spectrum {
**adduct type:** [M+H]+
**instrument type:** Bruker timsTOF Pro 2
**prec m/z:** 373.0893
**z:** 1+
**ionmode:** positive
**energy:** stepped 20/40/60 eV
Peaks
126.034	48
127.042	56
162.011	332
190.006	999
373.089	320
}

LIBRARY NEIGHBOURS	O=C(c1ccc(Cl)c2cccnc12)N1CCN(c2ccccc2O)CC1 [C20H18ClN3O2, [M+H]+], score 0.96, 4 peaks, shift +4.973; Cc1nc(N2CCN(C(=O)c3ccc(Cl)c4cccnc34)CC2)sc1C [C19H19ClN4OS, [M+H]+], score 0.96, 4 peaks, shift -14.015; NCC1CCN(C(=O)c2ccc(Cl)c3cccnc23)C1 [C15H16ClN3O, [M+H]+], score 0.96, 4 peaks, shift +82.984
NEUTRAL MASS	372.0812
CANDIDATE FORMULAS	C12H21O11P (-0.3 ppm), C13H20ClF2N2O4P (+0.8 ppm), C10H15F3N6O4S (-2.0 ppm), C18H17ClN4OS (+2.3 ppm); 162 CHNOPSFCl formulas within 10 ppm
FORMULA	C18H17ClN4OS
FRAGMENTS	190.006 C10H5ClNO+, 162.011 C9H5ClN+, 127.042 C9H5N+, 126.034 C9H4N+
GROUPS	amide; benzene ring; pyridine; piperazine; thiazole; aryl chloride
SMILES	Cc1csc(N2CCN(C(=O)c3ccc(Cl)c4cccnc34)CC2)n1
NAME	5-chloro-8-[4-(4-methyl-1,3-thiazol-2-yl)piperazine-1-carbonyl]quinoline
